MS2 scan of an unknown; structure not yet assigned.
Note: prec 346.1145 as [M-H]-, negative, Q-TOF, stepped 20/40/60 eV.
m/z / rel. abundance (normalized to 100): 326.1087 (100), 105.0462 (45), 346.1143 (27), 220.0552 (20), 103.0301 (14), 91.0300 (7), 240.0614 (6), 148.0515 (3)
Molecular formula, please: C16H18FN5OS. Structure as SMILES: Cn1cc(C#N)cc1C(=O)NCC1CC(F)CN1Cc1nccs1.
